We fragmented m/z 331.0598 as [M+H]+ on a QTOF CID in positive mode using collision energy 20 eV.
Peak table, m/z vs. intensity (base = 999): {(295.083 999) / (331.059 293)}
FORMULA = C15H11ClN4O3
SMILES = Cn1cnc(C=C(Cl)c2nc3cc(C(=O)O)ccc3c(=O)[nH]2)c1
